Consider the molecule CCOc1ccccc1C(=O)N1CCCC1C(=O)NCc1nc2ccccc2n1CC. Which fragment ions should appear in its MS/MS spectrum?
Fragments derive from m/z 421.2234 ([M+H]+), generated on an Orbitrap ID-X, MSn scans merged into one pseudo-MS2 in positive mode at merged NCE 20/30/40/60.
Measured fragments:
	Masse 51.0229, Int. 127
	Masse 65.0385, Int. 864
	Masse 77.0385, Int. 238
	Masse 91.0542, Int. 106
	Masse 93.0698, Int. 120
	Masse 95.0491, Int. 227
	Masse 103.0541, Int. 260
	Masse 121.0284, Int. 1000
	Masse 121.0647, Int. 497
	Masse 131.0490, Int. 218
	Masse 149.0596, Int. 366
	Masse 159.0916, Int. 357
